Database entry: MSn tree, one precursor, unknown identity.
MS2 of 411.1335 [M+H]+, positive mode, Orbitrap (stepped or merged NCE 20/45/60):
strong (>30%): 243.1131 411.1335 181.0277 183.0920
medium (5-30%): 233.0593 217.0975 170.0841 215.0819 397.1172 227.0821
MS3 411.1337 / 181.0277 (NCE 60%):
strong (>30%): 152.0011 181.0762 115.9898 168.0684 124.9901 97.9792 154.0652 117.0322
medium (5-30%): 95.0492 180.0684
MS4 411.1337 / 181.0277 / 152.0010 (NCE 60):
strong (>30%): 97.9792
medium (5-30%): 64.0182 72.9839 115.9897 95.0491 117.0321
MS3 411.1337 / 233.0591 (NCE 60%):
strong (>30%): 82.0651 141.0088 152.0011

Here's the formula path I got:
C20H20ClN6O2+, minus C13H14N2O2 gives C7H6ClN4+, minus CH3N gives C6H3ClN3+
C20H20ClN6O2+, minus C9H10N2O2 gives C11H10ClN4+
1. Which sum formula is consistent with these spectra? C20H19ClN6O2
2. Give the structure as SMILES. C1CC(c2nc3ccc(C(=O)OC)cc3[nH]2)CCN1c1ncnc2[nH]cc(Cl)c12
